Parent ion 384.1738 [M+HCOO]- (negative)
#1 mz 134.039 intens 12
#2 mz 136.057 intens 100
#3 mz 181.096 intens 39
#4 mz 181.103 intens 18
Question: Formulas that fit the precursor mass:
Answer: C22H26ClN (+0.6 ppm), C17H23F2N3O2 (-0.7 ppm), C20H22FN3O (+2.7 ppm), C23H21N3 (+6.0 ppm); 31 CHNOPSFCl formulas within 10 ppm
Question: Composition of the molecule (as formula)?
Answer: C17H23F2N3O2
Question: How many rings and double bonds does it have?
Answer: 7
Question: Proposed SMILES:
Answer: C1CCC(N(CC(N)=O)CC(=O)NCCc2c(F)cccc2F)C1
Question: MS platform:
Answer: Bruker timsTOF Pro 2
Question: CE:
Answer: 40 eV
Question: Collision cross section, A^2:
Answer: 185.5
